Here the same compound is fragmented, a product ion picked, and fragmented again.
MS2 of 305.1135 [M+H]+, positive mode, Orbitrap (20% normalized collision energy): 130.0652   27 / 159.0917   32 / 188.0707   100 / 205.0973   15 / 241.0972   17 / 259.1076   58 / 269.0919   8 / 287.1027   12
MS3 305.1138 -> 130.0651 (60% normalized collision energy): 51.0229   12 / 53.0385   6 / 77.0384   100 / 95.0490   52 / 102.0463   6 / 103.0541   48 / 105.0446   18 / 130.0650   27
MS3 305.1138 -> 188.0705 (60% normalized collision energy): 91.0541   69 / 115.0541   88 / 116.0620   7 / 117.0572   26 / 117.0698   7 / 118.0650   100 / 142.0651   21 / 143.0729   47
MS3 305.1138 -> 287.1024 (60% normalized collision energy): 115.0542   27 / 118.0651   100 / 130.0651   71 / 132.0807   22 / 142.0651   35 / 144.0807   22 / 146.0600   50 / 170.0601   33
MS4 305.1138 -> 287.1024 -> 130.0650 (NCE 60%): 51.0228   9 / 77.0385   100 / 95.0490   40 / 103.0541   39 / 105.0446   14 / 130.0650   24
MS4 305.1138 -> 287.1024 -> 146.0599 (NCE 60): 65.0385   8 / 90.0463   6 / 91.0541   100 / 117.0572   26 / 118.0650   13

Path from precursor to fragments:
C15H17N2O5+ -(C6H9NO5)-> C9H8N+
C15H17N2O5+ -(C4H7NO3)-> C11H10NO2+
C15H17N2O5+ -(H2O)-> C15H15N2O4+ -(C6H7NO4)-> C9H8N+
FORMULA: C15H16N2O5
NP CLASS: Amino acids and Peptides; Small peptides; Dipeptides
SMILES: O=C(O)CCC(=O)NC(Cc1c[nH]c2ccccc12)C(=O)O
NAME: N-(3-carboxypropanoyl)tryptophan
REPORTED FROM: Glycine max
